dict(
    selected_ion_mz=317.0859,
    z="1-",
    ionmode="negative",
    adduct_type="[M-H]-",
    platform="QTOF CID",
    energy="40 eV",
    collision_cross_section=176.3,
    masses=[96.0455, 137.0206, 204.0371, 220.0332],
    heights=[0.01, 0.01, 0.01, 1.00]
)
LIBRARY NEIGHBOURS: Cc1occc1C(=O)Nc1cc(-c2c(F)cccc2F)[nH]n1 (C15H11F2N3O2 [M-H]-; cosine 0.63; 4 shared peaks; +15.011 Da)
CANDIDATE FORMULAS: C15H12F2N4O2 (+1.1 ppm), C9H22N2O6S2 (+3.9 ppm), C10H12F6N4O (+5.2 ppm); 70 CHNOPSFCl formulas within 10 ppm
FORMULA: C15H12F2N4O2
FRAGMENTS: 220.0332 C10H4F2N3O-
SMILES: o1c(C)nc(C)c1C(=O)Nc1cc(-c2c(F)cccc2F)[nH]n1
